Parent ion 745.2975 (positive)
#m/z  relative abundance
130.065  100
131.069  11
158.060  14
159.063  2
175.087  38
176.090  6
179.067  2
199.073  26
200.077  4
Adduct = [2M+H]+
Formula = C21H19F3N2O
Smiles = O=C(Cc1c[nH]c2ccccc12)NC1(c2cccc(C(F)(F)F)c2)CCC1
Instrument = Bruker timsTOF Pro 2
Collision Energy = 60 eV
Ccs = 261.2
